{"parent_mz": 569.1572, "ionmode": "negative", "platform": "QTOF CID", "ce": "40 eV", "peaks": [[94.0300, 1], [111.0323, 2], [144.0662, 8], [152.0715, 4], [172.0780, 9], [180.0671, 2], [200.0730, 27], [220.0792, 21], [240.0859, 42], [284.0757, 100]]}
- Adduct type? [2M-H]-
- Neutral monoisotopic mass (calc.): 285.0824
- From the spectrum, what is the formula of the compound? C10H14F3NO5
- Parent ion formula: C20H27F6N2O10-
- Peak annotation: 240.0859 C9H13F3NO3-; 220.0792 C9H12F2NO3-; 200.0730 C9H11FNO3-
- Assigned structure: O=C(O)CC1COCCN1C(=O)COCC(F)(F)F
